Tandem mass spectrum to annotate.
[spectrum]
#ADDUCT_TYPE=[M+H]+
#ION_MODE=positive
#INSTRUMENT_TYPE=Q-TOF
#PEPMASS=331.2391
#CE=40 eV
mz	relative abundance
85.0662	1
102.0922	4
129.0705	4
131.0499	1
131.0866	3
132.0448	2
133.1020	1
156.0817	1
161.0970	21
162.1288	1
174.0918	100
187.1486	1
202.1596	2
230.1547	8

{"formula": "C20H30N2O2", "smiles": "CC(C)(C)c1ccc(C2CCCN2C(=O)NCC2CCOC2)cc1"}
